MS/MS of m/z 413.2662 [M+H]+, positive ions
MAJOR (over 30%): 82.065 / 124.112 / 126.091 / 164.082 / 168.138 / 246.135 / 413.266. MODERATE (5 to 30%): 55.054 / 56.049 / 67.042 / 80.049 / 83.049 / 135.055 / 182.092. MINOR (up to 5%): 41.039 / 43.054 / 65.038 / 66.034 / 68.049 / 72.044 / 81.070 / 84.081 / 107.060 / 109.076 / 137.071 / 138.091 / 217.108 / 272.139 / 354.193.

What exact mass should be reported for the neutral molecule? 412.2587. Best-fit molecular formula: C22H32N6O2. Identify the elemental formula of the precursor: C22H33N6O2+. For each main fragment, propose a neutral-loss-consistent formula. 246.135 C12H16N5O+; 168.138 C10H18NO+; 164.082 C8H10N3O+; 126.091 C7H12NO+; 124.112 C8H14N+; 82.065 C5H8N+; 80.049 C5H6N+; 67.042 C4H5N+. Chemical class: Organoheterocyclic compounds / Piperidines. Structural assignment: C1CN(C(C)C)CCC1CC(=O)N1CCc2c(c(-c3nc(C4CC4)no3)nn2C)C1. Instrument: Orbitrap ID-X, MSn scans merged into one pseudo-MS2. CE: NCE 20/40/45/60 merged.
